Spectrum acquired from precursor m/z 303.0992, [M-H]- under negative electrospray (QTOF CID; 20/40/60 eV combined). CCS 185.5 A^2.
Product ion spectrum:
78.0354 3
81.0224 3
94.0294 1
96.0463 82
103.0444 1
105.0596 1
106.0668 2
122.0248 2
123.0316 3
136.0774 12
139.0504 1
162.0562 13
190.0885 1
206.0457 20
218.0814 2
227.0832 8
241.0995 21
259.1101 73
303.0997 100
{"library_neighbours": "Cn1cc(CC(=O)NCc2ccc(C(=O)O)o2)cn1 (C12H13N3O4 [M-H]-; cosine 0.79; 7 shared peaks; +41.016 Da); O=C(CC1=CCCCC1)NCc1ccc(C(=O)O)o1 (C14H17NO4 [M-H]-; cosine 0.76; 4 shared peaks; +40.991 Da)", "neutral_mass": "304.1059", "formula": "C15H16N2O5", "neutral_losses": "CO2 (carbon dioxide) to 259.1101", "smiles": "c1(C)nc(C)oc1C(=O)Nc1cc(COC)cc(C(=O)O)c1"}
